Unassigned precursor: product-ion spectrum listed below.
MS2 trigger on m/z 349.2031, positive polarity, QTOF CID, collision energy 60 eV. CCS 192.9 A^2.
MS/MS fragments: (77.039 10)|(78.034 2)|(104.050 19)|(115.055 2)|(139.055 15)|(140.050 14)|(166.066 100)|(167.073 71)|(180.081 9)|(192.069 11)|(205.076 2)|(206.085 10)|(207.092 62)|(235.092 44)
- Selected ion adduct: [M+H]+
- What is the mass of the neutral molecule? 348.1950
- Deduce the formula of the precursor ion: C21H25N4O+
- What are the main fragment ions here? 207.092 C14H11N2+; 192.069 C13H8N2+; 104.050 C7H6N+
- Which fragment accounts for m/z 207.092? C14H11N2+
- Going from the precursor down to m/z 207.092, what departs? C7H14N2O
- Is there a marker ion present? 77.039 = phenyl
- Empirical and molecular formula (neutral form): C21H24N4O
- Total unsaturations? 12
- Which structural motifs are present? amide; primary amine; benzene ring; piperidine; imidazole
- Annotation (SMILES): C1(C)C(N)CCCN1C(=O)c1ccc2c(c1)nc(C)n2-c1ccccc1
